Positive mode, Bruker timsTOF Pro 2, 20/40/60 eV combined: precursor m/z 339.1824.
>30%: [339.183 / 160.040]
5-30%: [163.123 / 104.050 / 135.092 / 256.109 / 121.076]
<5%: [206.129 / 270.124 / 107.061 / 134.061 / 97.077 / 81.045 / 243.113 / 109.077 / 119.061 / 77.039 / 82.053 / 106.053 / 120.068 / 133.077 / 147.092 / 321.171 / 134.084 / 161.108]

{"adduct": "[M+H]+", "neutral_mass": "338.1743", "formula": "C19H22N4O2", "precursor_ion": "C19H23N4O2+", "fragments": "163.123 C10H15N2+; 160.040 C9H6NO2+; 104.050 C7H6N+", "smiles": "CCn1ccnc1C1CCCCN1C(=O)c1cc2nc(C)ccc2o1"}
